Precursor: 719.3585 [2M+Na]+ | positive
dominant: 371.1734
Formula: C22H24N2O2
Fragments: 371.1734 C22H24N2NaO2+
Instrument: Bruker timsTOF Pro 2
Collision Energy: stepped 20/40/60 eV
Ccs: 279.4
